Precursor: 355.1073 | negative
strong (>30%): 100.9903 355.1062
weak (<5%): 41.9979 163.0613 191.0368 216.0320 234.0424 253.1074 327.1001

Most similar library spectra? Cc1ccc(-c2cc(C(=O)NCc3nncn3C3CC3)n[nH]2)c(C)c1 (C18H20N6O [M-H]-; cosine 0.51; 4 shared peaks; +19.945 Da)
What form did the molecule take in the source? [M-H]-
Formula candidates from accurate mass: C8H18F5N6O2P (-0.9 ppm), C17H17ClN6O (-1.9 ppm), C16H21ClN2O5 (+1.9 ppm), C15H21N2O6P (+2.4 ppm), C14H17FN4O6 (+3.8 ppm); 47 CHNOPSFCl formulas within 5 ppm
Which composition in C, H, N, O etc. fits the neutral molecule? C17H17ClN6O
What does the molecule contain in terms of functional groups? amide; benzene ring; pyrazole; aryl chloride
2D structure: Cc1nn(C)cc1C=NNC(=O)c1ccc(Cn2cc(Cl)cn2)cc1
Which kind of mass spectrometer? Orbitrap ID-X
CE: NCE 20%
